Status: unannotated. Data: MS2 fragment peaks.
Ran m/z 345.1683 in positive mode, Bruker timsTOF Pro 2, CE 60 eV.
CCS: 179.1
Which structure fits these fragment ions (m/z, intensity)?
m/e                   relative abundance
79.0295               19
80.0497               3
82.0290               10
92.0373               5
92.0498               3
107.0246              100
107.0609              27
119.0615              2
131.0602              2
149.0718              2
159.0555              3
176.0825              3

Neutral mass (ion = [M+H]+): 345.1683 - 1.0073 = 344.1610 Da.
Formula: C16H20N6O3, +3.9 ppm, RDBE 10 (one of 57 candidates at 10 ppm).
The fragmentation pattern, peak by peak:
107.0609 C6H7N2+, loss of C10H14N4O3
107.0246 C5H3N2O+, loss of C11H18N4O2
92.0373 C5H4N2+, loss of C11H17N4O3
82.0290 C4H4NO+, loss of C12H17N5O2
79.0295 C4H3N2+, loss of C12H18N4O3
Best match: c1(C(C)C)nc(C2CCCN2c2c(C#N)c(=O)n(C)c(=O)n2C)no1 [C16H20N6O3]
